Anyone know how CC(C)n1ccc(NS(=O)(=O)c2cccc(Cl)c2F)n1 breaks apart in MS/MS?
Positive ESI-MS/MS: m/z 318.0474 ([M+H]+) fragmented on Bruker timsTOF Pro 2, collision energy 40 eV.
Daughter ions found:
| m/z (Th) | height | annotation |
| ---: | ---: | ---: |
| 82.0403 | 54 | C3H4N3+ |
| 83.0481 | 100 |  |
| 110.0720 | 7 |  |
| 175.0546 | 17 |  |
| 176.9576 | 13 | C6H3ClFOS+ |
| 183.0129 | 30 |  |
| 194.9676 | 17 | C6H5ClFO2S+ |
| 210.0235 | 32 |  |
| 276.0006 | 17 | C9H8ClFN3O2S+ |
CCS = 164.6
